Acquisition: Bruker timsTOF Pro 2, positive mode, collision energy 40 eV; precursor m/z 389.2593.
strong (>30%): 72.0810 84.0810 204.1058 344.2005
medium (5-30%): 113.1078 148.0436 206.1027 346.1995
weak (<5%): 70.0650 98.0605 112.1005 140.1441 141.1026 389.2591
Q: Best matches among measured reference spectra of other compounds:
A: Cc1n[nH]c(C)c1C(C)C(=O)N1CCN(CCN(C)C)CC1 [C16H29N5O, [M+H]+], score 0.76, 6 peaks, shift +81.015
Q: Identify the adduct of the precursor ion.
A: [M+H]+
Q: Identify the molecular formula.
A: C18H36N4O3S
Q: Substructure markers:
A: 84.0810 = tetrahydropyridinium (piperidine type)
Q: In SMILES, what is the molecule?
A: CCCCS(=O)(=O)N1CCCCC1C(=O)N1CCN(CCN(C)C)CC1
Q: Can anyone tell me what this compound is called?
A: (2-{4-[1-(butane-1-sulfonyl)piperidine-2-carbonyl]piperazin-1-yl}ethyl)dimethylamine
